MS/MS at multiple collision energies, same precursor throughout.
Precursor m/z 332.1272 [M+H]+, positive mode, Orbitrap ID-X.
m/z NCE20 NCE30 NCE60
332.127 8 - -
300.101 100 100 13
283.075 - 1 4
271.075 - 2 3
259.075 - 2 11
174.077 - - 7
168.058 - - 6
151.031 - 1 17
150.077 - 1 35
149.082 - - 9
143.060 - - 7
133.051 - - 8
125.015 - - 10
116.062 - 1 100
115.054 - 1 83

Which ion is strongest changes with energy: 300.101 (C15H15ClN5+) at the low end, 116.062 (C9H8+) at the high end.
Propose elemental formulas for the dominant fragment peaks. 300.101 C15H15ClN5+; 151.031 C9H8Cl+; 150.077 C6H8N5+; 116.062 C9H8+; 115.054 C9H7+. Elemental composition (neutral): C16H18ClN5O. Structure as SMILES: COC(C)(CNc1ncnc2c1cnn2C)c1cccc(Cl)c1.
